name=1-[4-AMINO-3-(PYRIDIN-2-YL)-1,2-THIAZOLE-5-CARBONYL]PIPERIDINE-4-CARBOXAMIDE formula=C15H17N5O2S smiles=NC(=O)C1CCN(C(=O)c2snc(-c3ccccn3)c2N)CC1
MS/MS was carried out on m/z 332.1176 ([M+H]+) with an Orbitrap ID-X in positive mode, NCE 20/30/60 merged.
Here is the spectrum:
105.0444  20
112.0755  6 <C6H10NO+>
118.0522  6
129.1022  10 <C6H13N2O+>
132.0553  16
143.0474  3
149.0164  3
176.0274  31 <C8H6N3S+>
204.0225  100 <C9H6N3OS+>
332.1173  26 <C15H18N5O2S+>
